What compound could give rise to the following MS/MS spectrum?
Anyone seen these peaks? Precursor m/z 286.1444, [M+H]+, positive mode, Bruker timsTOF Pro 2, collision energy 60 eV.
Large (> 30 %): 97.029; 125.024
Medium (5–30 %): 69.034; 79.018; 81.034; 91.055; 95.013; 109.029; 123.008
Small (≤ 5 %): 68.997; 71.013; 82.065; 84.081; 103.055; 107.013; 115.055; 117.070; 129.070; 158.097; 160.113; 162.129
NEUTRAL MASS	285.1365
FORMULA	C17H19NO3
RDBE	9
SMILES	O=C(O)c1occc1CN1CCC(c2ccccc2)CC1
